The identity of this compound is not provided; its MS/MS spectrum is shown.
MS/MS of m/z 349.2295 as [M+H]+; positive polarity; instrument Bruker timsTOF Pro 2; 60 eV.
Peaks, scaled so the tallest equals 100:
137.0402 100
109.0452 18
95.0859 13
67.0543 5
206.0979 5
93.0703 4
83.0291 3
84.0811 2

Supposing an [M+H]+ ion, M works out to 349.2295 - 1.0073 = 348.2222 Da.
Tolerance 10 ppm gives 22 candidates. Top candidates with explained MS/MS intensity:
C20H29FN2O2 +2.6 ppm, 100%
C12H28N8O4 -3.2 ppm, 86%
C23H28N2O +5.9 ppm, 86%
C25H29F -8.9 ppm, 95%
C25H29F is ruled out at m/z 206.0979, a fragment that C20H29FN2O2 explains as C12H13FNO+.
Fragment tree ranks C20H29FN2O2 first (+2.6 ppm, RDBE 7).
Fragment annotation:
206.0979 C12H13FNO+, loss of C8H17NO
137.0402 C8H6FO+, loss of C12H24N2O
109.0452 C7H6F+, loss of C13H24N2O2; fluorobenzyl
95.0859 C7H11+, loss of C13H19FN2O2
67.0543 C5H7+, loss of C15H23FN2O2
Result: 2-fluoro-N-{1-[(1-hydroxycyclohexyl)methyl]piperidin-4-yl}-3-methylbenzamide | C20H29FN2O2 | Cc1cccc(C(=O)NC2CCN(CC3(O)CCCCC3)CC2)c1F
